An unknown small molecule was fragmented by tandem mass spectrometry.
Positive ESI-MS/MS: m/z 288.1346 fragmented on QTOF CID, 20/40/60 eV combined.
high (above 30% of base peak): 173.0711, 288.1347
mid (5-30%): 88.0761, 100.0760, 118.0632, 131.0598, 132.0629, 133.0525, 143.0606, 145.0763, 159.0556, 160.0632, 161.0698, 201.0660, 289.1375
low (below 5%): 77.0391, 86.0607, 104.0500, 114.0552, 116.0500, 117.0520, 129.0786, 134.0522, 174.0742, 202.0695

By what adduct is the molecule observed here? [M+H]+
Top-ranked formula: C15H17N3O3
Give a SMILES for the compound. O=C(COc1ccc(-n2cccn2)cc1)N1CCOCC1
What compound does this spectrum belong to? 1-(morpholin-4-yl)-2-[4-(1H-pyrazol-1-yl)phenoxy]ethan-1-one
